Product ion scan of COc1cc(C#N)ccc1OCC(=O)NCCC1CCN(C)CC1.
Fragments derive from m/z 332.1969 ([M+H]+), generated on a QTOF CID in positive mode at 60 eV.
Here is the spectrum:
| m/e | Abund | assignment |
| ---: | ---: | ---: |
| 98.097 | 100 | C6H12N+ |
| 126.128 | 48 | C8H16N+ |
| 96.081 | 38 | C6H10N+ |
| 112.113 | 36 | C7H14N+ |
| 147.032 | 28 | C8H5NO2+ |
| 146.024 | 27 | C8H4NO2+ |
| 110.097 | 16 | C7H12N+ |
| 124.112 | 10 | C8H14N+ |
| 70.066 | 9 | C4H8N+ |
| 82.066 | 8 | C5H8N+ |
| 122.097 | 8 | C8H12N+ |
| 183.149 | 7 | C10H19N2O+ |
Collision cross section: 175.4
